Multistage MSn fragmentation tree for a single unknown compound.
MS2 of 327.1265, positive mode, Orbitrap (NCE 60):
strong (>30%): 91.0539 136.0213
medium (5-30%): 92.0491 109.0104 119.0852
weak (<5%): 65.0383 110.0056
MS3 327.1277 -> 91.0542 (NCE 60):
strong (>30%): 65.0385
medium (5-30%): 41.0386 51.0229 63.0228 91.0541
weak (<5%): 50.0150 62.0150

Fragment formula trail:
C17H19N4OS+ -(C10H12N4OS)-> C7H7+
ADDUCT: [M+H]+
FORMULA: C17H18N4OS
SMILES: CCC(C(=O)NCc1cn(-c2cccs2)nn1)c1ccccc1
